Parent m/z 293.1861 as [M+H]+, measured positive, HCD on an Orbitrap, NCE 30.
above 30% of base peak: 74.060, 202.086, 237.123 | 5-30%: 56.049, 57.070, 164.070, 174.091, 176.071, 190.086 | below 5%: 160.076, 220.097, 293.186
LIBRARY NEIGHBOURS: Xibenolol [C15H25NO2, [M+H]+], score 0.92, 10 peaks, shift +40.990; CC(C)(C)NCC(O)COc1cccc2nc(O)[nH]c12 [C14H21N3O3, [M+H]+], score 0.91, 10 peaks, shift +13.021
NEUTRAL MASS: 292.1787
FORMULA: C16H24N2O3
NEUTRAL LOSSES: C4H8 (butene) to 237.123
GROUPS: lactam; alcohol; secondary amine; benzene ring
NAME: Carteolol
SMILES: CC(C)(C)NCC(O)COc1cccc2c1CCC(=O)N2
